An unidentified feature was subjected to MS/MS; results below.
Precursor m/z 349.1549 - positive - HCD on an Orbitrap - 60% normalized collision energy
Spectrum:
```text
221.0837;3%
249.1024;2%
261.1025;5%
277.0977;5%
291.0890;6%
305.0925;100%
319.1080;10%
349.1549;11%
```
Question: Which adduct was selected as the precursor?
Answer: [M+H]+
Question: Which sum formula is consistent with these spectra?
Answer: C21H20N2O3
Question: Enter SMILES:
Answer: CCN(CC)c1ccc2cc(-c3nc4cc(C)ccc4o3)c(=O)oc2c1
